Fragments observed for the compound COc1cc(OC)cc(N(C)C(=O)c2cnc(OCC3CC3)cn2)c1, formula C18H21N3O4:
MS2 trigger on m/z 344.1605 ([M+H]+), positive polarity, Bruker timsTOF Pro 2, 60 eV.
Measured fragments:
Dominant (above 30% of base peak): 95.024 [C4H3N2O+] | Intermediate (5-30%): 68.014	123.019 [C5H3N2O2+]	124.076 [C7H10NO+]	125.083 [C7H11NO+]	153.079 [C8H11NO2+]	168.102 [C9H14NO2+] | Minor (below 5%): 110.060	152.071 [C8H10NO2+]
